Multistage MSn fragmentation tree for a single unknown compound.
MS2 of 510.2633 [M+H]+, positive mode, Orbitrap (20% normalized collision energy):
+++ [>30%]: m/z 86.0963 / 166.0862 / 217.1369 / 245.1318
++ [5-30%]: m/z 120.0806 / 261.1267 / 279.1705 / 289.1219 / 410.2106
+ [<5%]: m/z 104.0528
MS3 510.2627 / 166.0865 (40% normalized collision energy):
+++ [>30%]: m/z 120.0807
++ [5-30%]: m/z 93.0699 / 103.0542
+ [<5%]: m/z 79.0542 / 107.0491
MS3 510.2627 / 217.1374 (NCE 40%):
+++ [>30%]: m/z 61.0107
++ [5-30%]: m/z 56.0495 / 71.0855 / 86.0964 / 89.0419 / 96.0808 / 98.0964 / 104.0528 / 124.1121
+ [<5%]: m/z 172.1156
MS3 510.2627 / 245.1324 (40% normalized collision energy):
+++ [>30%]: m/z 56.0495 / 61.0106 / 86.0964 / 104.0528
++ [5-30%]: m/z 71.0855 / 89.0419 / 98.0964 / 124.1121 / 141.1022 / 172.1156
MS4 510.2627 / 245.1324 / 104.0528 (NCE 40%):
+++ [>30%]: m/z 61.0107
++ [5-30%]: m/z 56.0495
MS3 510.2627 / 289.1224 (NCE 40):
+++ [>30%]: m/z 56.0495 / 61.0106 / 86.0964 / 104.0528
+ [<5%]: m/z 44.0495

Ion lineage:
C25H40N3O6S+, minus C16H28N2O4S gives C9H12NO2+
C25H40N3O6S+, minus C15H19NO5 gives C10H21N2OS+
Identify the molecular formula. C25H39N3O6S
What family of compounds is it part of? Organic acids and derivatives > Carboxylic acids and derivatives > Amino acids, peptides, and analogues
Assigned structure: CSCCC(NC(=O)OC(C)(C)C)C(=O)NC(CC(C)C)C(=O)NC(Cc1ccccc1)C(=O)O
Best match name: Boc-Met-Leu-Phe-OH
